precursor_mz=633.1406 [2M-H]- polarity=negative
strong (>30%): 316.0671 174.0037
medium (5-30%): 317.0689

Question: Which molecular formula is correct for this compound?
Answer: C13H16FNO5S
Question: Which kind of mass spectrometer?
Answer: Bruker timsTOF Pro 2
Question: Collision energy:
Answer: 20/40/60 eV combined
Question: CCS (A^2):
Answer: 228.9
